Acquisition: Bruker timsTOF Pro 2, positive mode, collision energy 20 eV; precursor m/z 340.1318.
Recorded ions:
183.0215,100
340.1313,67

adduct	[M+H]+
neutral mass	339.1237
formula	C17H22ClNO4
precursor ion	C17H23ClNO4+
name	2-{1-[(8-chloro-2,3-dihydro-1,4-benzodioxin-6-yl)methyl]azepan-4-yl}acetic acid
smiles	O=C(O)CC1CCCN(Cc2cc(Cl)c3c(c2)OCCO3)CC1
